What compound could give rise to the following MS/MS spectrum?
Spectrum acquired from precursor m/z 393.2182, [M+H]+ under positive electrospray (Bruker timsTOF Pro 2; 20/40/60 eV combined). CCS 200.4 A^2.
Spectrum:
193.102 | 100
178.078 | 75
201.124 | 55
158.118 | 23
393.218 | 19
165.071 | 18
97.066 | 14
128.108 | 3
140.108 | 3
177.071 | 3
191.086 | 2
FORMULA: C24H28N2O3
NAME: N-(6-phenyl-2,3-dihydro-1H-inden-1-yl)-1,9-dioxa-4-azaspiro[5.5]undecane-4-carboxamide
SMILES: O=C(NC1CCc2ccc(-c3ccccc3)cc21)N1CCOC2(CCOCC2)C1
